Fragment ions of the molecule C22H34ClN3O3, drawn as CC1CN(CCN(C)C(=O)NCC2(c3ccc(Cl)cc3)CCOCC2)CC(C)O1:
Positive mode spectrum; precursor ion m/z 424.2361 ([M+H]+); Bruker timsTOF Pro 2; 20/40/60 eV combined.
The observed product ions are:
424.2368 100 C22H35ClN3O3+
309.1371 82 C16H22ClN2O2+
199.1444 2 C10H19N2O2+
191.0629 3 C12H12Cl+
173.1653 39 C9H21N2O+
165.0470 3 C10H10Cl+
163.0313 5 C10H8Cl+
142.1231 37 C8H16NO+
128.0622 2 C10H8+
125.0158 22 C7H6Cl+
116.1076 3 C6H14NO+
113.0714 4 C5H9N2O+
101.0715 71 C4H9N2O+
Ion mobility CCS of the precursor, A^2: 200.6
